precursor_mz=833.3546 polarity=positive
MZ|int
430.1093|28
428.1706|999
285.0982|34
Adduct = [2M+Na]+
Formula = C19H27N5O3S
Name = N-(1-benzylpiperidin-3-yl)-2-(1,2-dimethyl-1H-imidazole-4-sulfonamido)acetamide
Smiles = Cc1nc(S(=O)(=O)NCC(=O)NC2CCCN(Cc3ccccc3)C2)cn1C
Instrument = Bruker timsTOF Pro 2
Collision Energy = stepped 20/40/60 eV
